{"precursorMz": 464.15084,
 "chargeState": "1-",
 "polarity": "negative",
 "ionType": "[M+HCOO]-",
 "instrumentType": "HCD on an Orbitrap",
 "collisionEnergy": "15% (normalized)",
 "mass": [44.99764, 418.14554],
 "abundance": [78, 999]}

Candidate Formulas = C21H21N7OS (-0.5 ppm), C13H25N9O3S2 (+1.1 ppm), C23H22ClN5O (+3.2 ppm), C19H28Cl2FN3O2 (-3.9 ppm), C21H18FN7O2 (+4.9 ppm); 76 CHNOPSFCl formulas within 5 ppm
Formula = C21H21N7OS
Fragments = 418.14554 C21H20N7OS-
Smiles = n1cnc(N2CCCC2C(=O)NCc2cccc(Cn3cncn3)c2)c2ccsc12
